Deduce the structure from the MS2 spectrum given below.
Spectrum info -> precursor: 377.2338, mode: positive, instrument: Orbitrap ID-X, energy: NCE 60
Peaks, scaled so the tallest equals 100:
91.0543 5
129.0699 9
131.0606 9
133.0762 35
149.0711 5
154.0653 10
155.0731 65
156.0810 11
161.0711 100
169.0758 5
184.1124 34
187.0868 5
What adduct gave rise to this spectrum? [M+H]+. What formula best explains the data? C23H28N4O. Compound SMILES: C(C)c1cccc2c(C3CCN(c4ncccc4C(=O)N(C)C)CC3)c[nH]c12.
